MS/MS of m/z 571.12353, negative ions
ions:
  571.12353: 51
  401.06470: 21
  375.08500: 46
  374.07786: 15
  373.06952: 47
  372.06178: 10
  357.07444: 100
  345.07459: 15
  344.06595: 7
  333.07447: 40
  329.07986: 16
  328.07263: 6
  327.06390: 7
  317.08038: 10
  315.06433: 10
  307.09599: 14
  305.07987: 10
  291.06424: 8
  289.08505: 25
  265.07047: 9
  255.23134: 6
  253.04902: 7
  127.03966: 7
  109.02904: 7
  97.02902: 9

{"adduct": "[M-H]-", "formula": "C31H24O11", "fragments": "375.08500 C22H15O6-, 373.06952 C22H13O6-, 357.07444 C22H13O5-", "class": "1-benzopyrans", "smiles": "COC(=O)C12Oc3cc4c(c(O)c3C(O)=C1C(=O)CCC2O)C1C=CC2(C4)C(=O)c3cc(C)cc(O)c3C(O)=C2C1=O", "name": "Xanthoquinodin A1", "main_family": "Chaetomiaceae", "instrument": "Orbitrap ID-X", "collision_energy": "stepped or merged NCE 20/45/60"}
